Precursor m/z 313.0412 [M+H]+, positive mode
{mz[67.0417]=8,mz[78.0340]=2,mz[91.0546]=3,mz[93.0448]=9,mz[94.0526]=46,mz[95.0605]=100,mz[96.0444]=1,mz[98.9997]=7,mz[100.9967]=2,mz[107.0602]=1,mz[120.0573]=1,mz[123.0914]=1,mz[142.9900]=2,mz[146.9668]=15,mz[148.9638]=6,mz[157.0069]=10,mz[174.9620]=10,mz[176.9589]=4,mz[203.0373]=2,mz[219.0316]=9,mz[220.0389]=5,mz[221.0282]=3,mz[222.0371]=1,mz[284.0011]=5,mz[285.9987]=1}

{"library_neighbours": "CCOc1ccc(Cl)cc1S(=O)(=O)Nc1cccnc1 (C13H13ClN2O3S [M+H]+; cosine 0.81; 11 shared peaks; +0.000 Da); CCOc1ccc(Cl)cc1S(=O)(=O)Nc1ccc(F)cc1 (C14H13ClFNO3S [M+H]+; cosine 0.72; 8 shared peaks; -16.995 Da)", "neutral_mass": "312.0335", "candidate_formulas": "C13H13ClN2O3S (+1.2 ppm), C7H14ClN6O2PS (+4.5 ppm), C10H17ClN2O3S2 (-9.6 ppm); 91 CHNOPSFCl formulas within 10 ppm", "formula": "C13H13ClN2O3S", "fragments": "174.9620 C6H4ClO2S+; 157.0069 C5H5N2O2S+; 146.9668 C5H4ClOS+; 95.0605 C5H7N2+; 94.0526 C5H6N2+", "groups": "sulfonamide, benzene ring, pyridine, aryl chloride", "smiles": "CCOc1ccc(Cl)cc1S(=O)(=O)Nc1ccncc1", "instrument": "Bruker timsTOF Pro 2", "collision_energy": "40 eV", "ccs": "170.4"}
